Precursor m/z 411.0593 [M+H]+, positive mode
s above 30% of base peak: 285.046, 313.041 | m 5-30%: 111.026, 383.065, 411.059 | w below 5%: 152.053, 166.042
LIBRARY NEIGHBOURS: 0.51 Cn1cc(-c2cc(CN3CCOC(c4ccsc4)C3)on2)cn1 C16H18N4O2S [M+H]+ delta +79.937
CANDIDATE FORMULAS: C15H23Cl2F3OS2 (+0.2 ppm), C14H9F3N8O2S (-0.3 ppm), C18H19ClN2O3S2 (-1.3 ppm), C16H13ClF2N6OS (-1.9 ppm), C12H15ClF4N2O7 (+4.0 ppm); 135 CHNOPSFCl formulas within 5 ppm
FORMULA: C18H19ClN2O3S2
PRECURSOR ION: C18H20ClN2O3S2+
GROUPS: lactam, sulfone, tertiary amine, benzene ring, piperazine, thiophene, aryl chloride
SMILES: O=C1CN(CCc2cccs2)C2CS(=O)(=O)CC2N1c1ccc(Cl)cc1
INSTRUMENT: Orbitrap ID-X
COLLISION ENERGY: NCE 20
